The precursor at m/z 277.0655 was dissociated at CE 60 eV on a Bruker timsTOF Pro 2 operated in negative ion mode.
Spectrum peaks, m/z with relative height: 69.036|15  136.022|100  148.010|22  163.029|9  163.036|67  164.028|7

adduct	[M-H]-
formula	C13H14N2O3S
smiles	Cc1ccc2nc(NC(=O)CCCC(=O)O)sc2c1
